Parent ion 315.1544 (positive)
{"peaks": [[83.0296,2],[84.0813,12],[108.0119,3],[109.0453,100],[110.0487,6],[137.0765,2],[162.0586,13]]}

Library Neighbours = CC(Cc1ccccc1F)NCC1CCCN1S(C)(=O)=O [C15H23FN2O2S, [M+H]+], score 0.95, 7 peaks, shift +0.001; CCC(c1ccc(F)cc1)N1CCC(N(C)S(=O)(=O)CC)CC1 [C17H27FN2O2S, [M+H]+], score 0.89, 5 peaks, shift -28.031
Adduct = [M+H]+
Formula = C15H23FN2O2S
Precursor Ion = C15H24FN2O2S+
Fragments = 162.0586 C6H12NO2S+; 109.0453 C7H6F+; 84.0813 C5H10N+
Diagnostic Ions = 109.0453 = fluorobenzyl
Smiles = CCC(NCC1CCCN1S(C)(=O)=O)c1ccccc1F
Instrument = Bruker timsTOF Pro 2
Collision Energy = 40 eV
